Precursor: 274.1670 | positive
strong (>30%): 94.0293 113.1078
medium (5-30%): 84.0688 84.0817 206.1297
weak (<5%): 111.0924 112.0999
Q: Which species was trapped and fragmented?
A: [M+H]+
Q: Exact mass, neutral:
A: 273.1590
Q: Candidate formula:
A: C14H19N5O
Q: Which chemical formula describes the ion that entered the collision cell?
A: C14H20N5O+
Q: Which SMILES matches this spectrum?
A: CCN1CCN(C(=O)c2cc[nH]c2)CC1c1ncc[nH]1
Q: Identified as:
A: 1-ethyl-2-(1H-imidazol-2-yl)-4-(1H-pyrrole-3-carbonyl)piperazine
Q: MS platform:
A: Bruker timsTOF Pro 2
Q: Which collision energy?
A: 40 eV
Q: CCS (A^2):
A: 159.4
